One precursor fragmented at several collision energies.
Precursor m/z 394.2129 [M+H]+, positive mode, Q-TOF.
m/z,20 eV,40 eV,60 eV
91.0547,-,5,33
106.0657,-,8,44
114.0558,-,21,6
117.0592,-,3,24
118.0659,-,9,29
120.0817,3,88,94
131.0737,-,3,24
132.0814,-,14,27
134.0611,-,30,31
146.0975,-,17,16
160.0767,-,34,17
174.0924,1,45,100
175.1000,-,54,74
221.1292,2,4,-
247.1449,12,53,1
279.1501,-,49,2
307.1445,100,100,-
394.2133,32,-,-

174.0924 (C11H12NO+) becomes the base peak at high energy, while 307.1445 (C19H19N2O2+) holds that role at low energy.
- Label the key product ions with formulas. 307.1445 C19H19N2O2+; 279.1501 C18H19N2O+; 247.1449 C14H19N2O2+; 175.1000 C11H13NO+; 174.0924 C11H12NO+; 160.0767 C10H10NO+; 146.0975 C10H12N+; 134.0611 C8H8NO+
- Identify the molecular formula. C23H27N3O3
- Output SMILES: Cc1ccc(N2CCC(Nc3cccc(C(=O)N4CCOCC4)c3C)C2=O)cc1
